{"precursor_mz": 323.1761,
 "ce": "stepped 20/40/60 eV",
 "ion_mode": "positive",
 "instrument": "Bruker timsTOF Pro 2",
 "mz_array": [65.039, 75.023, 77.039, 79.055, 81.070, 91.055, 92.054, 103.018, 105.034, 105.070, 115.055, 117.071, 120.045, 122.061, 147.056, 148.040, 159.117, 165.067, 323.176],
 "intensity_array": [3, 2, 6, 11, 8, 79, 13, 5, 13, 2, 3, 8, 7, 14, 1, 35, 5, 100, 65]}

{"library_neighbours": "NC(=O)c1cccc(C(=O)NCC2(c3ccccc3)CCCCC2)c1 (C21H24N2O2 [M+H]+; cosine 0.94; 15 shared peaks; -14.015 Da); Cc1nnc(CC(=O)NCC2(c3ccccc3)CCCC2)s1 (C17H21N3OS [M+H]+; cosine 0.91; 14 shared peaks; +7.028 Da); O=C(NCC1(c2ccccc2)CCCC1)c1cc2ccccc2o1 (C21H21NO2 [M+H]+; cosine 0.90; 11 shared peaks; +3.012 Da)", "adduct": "[M+H]+", "candidate_formulas": "C20H22N2O2 (+2.2 ppm), C15H28FO4P (-6.5 ppm), C16H28ClFO3 (-7.1 ppm); 28 CHNOPSFCl formulas within 10 ppm", "formula": "C20H22N2O2", "precursor_ion": "C20H23N2O2+", "fragments": "165.067 C8H9N2O2+; 148.040 C8H6NO2+; 91.055 C7H7+", "rdbe": "11", "name": "N1-(4-phenylcyclohexyl)benzene-1,3-dicarboxamide", "smiles": "NC(=O)c1cccc(C(=O)NC2CCC(c3ccccc3)CC2)c1"}
